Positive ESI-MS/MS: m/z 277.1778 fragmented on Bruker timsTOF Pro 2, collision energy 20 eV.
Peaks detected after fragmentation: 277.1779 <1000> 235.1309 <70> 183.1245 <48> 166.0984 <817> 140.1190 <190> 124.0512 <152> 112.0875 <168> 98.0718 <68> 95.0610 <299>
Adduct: [M+H]+
Precursor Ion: C13H21N6O+
Formula: C13H20N6O
Smiles: CC(C)n1nc(NC(=O)NCCc2cn[nH]c2)cc1C
Name: 3-[5-methyl-1-(propan-2-yl)-1H-pyrazol-3-yl]-1-[2-(1H-pyrazol-4-yl)ethyl]urea
